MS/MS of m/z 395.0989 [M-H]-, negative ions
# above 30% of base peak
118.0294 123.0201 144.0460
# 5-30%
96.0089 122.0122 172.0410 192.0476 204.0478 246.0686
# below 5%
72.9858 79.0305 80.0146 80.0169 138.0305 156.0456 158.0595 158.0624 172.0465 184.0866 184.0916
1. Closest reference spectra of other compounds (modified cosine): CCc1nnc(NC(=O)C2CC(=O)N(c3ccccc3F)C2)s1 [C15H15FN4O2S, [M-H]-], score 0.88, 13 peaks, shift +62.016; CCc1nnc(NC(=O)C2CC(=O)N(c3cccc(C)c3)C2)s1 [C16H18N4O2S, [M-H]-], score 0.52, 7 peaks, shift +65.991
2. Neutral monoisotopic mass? 396.1056
3. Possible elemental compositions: C20H23ClFO3P (+1.1 ppm), C20H17FN4O2S (+1.4 ppm), C15H25Cl2F3O4 (-5.1 ppm), C16H13FN10S (+8.2 ppm); 191 CHNOPSFCl formulas within 10 ppm
4. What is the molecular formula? C20H17FN4O2S
5. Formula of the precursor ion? C20H16FN4O2S-
6. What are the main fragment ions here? 192.0476 C10H7FNO2-; 172.0410 C10H6NO2-; 158.0595 C10H8NO-; 144.0460 C9H6NO-; 123.0201 C5H3N2O2-; 118.0294 C7H4NO-; 96.0089 C4H2NO2-; 79.0305 C4H3N2-
7. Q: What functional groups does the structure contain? amide; lactam; benzene ring; aryl fluoride
8. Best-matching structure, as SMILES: O=C(Nc1nnc(Cc2ccccc2)s1)C1CC(=O)N(c2ccccc2F)C1
9. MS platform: Bruker timsTOF Pro 2
10. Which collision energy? 60 eV
11. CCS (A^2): 203.5
